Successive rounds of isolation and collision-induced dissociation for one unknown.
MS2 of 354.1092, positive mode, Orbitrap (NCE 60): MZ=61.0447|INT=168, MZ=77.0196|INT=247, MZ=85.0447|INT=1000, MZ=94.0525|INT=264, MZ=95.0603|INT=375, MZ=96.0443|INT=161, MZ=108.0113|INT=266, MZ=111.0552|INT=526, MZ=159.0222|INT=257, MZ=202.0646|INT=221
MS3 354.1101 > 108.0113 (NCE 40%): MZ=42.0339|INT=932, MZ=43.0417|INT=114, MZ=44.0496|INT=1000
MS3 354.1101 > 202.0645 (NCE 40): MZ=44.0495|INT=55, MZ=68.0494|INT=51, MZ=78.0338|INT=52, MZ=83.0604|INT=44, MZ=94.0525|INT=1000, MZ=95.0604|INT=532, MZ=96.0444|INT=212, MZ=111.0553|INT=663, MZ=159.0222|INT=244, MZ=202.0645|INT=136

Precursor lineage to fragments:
C13H19F3N3O3S+ -(C11H13F3N2O)-> C2H6NO2S+
C13H19F3N3O3S+ -(C6H7F3O)-> C7H12N3O2S+
Fragmented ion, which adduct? [M+H]+
Assigned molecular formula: C13H18F3N3O3S
Output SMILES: CCC(CC(F)(F)F)C(=O)Nc1ccc(S(=O)(=O)N(C)C)cn1
